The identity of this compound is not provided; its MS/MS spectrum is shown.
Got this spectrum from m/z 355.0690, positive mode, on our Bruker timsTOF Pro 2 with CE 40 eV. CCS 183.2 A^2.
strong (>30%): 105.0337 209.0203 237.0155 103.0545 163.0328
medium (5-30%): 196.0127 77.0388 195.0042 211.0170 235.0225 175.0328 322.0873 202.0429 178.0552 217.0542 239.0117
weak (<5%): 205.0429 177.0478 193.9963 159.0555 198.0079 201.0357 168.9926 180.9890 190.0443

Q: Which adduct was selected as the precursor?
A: [M+H]+
Q: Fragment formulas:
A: 209.0203 C9H9N2S2+, 196.0127 C8H8N2S2+, 195.0042 C8H7N2S2+, 193.9963 C8H6N2S2+, 175.0328 C9H7N2S+, 163.0328 C8H7N2S+, 159.0555 C9H7N2O+, 77.0388 C6H5+
Q: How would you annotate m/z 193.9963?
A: C8H6N2S2+
Q: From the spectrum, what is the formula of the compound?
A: C17H14N4OS2
Q: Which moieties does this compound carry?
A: thioether; benzene ring; thiophene; pyrimidine
Q: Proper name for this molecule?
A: 2-[({5,6-dimethylthieno[2,3-d]pyrimidin-4-yl}sulfanyl)methyl]-5-phenyl-1,3,4-oxadiazole
Q: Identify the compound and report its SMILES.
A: c1cccc(-c2nnc(CSc3ncnc4sc(C)c(C)c34)o2)c1
